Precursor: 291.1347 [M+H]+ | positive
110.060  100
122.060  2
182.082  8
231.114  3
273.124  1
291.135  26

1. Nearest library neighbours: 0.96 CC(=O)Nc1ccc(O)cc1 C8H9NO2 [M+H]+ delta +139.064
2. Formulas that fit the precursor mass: C15H18N2O4 (+2.6 ppm), C15H18F4O (-6.7 ppm), C16H19FN2S (+7.3 ppm), C12H22N2O4S (-9.0 ppm); 29 CHNOPSFCl formulas within 10 ppm
3. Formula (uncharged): C15H18N2O4
4. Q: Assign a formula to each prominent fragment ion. 231.114 C13H15N2O2+; 182.082 C9H12NO3+; 110.060 C6H8NO+
5. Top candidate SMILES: COCC(=O)Nc1ccc(OCc2nc(C)c(C)o2)cc1
6. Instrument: Bruker timsTOF Pro 2
7. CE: 20 eV
8. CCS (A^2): 172.1
